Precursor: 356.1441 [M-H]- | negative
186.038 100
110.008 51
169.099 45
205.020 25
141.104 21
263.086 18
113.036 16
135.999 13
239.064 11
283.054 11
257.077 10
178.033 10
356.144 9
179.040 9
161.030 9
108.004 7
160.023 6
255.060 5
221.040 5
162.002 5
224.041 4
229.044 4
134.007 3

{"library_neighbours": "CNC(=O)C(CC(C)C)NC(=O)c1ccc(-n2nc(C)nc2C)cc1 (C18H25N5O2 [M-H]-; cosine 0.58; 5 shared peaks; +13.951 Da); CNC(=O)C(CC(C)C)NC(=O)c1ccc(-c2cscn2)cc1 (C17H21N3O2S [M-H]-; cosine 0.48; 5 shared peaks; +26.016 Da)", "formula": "C19H23N3O2S", "precursor_ion": "C19H22N3O2S-", "rdbe": "10", "name": "N-tert-butyl-2-{[4-(pyridin-2-ylsulfanyl)phenyl]formamido}propanamide", "smiles": "CC(NC(=O)c1ccc(Sc2ccccn2)cc1)C(=O)NC(C)(C)C", "instrument": "Bruker timsTOF Pro 2", "collision_energy": "40 eV", "ccs": "196.1"}
